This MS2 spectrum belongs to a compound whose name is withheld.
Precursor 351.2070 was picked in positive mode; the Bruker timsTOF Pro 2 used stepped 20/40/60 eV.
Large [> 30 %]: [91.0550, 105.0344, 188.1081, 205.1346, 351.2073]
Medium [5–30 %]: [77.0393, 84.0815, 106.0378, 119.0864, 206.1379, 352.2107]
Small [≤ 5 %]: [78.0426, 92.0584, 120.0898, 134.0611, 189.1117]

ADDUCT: [M+H]+
PRECURSOR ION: C22H27N2O2+
FORMULA: C22H26N2O2
RDBE: 11
GROUPS: amide, benzene ring, piperidine
SMILES: O=C(NC1CCN(C(=O)c2ccccc2)CC1)C(CC)c1ccccc1
